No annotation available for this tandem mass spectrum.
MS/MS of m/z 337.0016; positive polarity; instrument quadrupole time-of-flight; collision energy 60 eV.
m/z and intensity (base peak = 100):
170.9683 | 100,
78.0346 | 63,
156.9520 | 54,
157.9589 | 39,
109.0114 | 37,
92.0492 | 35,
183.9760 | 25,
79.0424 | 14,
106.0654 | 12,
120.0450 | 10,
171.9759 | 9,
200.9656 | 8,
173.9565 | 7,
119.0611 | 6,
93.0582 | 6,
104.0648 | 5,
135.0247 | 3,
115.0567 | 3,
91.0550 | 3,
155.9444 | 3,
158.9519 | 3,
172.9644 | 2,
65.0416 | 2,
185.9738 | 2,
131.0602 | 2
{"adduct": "[M+H]+", "formula": "C14H13BrN2OS", "groups": "amide, thioether, benzene ring, pyridine, aryl bromide", "smiles": "C(CSc1ccccc1)NC(=O)c1ccncc1Br", "name": "3-bromo-N-[2-(phenylsulfanyl)ethyl]pyridine-4-carboxamide"}
